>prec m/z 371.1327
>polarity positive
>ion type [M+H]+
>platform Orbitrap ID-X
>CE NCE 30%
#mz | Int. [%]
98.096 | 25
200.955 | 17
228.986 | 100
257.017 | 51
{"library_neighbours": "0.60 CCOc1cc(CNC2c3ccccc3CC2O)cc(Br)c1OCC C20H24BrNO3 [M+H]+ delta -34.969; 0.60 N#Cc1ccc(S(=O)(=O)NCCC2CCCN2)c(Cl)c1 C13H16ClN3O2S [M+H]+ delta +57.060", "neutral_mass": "370.1256", "formula": "C17H27BrN2O2", "precursor_ion": "C17H28BrN2O2+", "smiles": "CCOc1cc(CNCC2CCNCC2)cc(Br)c1OCC", "name": "N-(3-bromo-4,5-diethoxybenzyl)-N-(4-piperidinylmethyl)amine"}
